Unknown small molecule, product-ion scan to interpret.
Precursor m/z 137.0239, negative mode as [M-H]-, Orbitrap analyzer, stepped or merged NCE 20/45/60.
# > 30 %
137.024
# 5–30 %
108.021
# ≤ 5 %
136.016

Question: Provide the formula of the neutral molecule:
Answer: C7H6O3
Question: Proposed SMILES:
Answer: O=Cc1ccc(O)c(O)c1
Question: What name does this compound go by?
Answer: 3,4-Dihydroxybenzaldehyde
Question: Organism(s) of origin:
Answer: Salvia miltiorrhiza, Phellinus linteus and 24 more
